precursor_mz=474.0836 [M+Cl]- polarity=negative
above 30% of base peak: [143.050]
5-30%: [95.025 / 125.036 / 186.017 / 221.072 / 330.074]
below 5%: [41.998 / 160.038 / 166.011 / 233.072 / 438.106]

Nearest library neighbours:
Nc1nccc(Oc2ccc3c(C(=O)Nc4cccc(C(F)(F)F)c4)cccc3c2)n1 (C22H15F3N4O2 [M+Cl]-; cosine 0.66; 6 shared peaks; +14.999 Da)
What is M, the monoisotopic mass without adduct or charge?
439.1144
Which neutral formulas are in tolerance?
C23H16F3N3O3 (-0.4 ppm), C17H24ClF2N3O4S (-0.5 ppm), C11H19F5N7O4P (-3.3 ppm), C14H24F3NO9S (+4.1 ppm); 124 CHNOPSFCl formulas within 5 ppm
MolecularFormula:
C23H16F3N3O3
Write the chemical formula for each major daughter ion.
186.017 C8H3F3NO-, 143.050 C10H7O-, 125.036 C5H5N2O2-
Unsaturation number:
16
Functional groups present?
amide; alcohol; benzene ring; pyrimidine; trifluoromethyl
Tentative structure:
c1(C(=O)Nc2cccc(C(F)(F)F)c2)cccc2cc(Oc3cc(CO)ncn3)ccc12
Instrument:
Orbitrap ID-X
Which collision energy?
NCE 60%
